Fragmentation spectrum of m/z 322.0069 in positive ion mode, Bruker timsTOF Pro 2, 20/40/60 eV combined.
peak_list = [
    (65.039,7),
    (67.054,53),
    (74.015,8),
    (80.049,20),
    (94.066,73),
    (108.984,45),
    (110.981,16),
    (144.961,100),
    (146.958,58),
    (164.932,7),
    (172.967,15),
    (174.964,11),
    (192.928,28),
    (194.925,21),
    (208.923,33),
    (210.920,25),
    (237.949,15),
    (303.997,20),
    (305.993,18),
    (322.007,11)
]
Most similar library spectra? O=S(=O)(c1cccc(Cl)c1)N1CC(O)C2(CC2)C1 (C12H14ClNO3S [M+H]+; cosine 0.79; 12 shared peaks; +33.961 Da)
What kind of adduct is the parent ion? [M+H]+
State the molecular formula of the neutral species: C12H13Cl2NO3S
Present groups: alcohol; sulfonamide; benzene ring; aryl chloride
Predicted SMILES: O=S(=O)(c1cc(Cl)cc(Cl)c1)N1CC(O)(C2CC2)C1
Identify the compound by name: 3-cyclopropyl-1-(3,5-dichlorobenzenesulfonyl)azetidin-3-ol
